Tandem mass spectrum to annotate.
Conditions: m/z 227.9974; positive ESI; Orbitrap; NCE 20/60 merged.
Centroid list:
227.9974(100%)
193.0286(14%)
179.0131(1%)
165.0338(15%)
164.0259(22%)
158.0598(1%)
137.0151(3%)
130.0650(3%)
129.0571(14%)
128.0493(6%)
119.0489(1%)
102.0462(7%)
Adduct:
[M+H]+
What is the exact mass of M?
226.9905
Determine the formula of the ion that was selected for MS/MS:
C10H8Cl2NO+
What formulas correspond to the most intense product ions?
193.0286 C10H8ClNO+; 165.0338 C9H8ClN+; 164.0259 C9H7ClN+
m/z 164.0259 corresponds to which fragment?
C9H7ClN+
Neutral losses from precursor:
Cl (a chlorine radical) to 193.0286
Elemental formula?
C10H7Cl2NO
Equivalents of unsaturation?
7
Assign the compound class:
Quinolines and derivatives / Haloquinolines
Functional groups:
phenol, benzene ring, pyridine, aryl chloride
State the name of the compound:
Chlorquinaldol
Can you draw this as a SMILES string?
Cc1ccc2c(Cl)cc(Cl)c(O)c2n1
